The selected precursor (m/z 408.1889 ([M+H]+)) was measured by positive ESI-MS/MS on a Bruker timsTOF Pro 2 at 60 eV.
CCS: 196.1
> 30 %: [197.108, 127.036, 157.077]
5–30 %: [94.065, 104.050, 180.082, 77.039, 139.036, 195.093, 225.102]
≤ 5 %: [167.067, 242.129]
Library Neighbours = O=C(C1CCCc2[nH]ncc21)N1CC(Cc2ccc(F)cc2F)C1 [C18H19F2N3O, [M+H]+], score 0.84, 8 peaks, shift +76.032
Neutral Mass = 407.1809
Formula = C24H23F2N3O
Fragments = 127.036 C7H5F2+; 104.050 C7H6N+; 94.065 C6H8N+
Name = N-{[1-(2,6-difluorophenyl)cyclopropyl]methyl}-3-phenyl-5H,6H,7H,8H-imidazo[1,5-a]pyridine-7-carboxamide
Smiles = O=C(NCC1(c2c(F)cccc2F)CC1)C1CCn2c(cnc2-c2ccccc2)C1
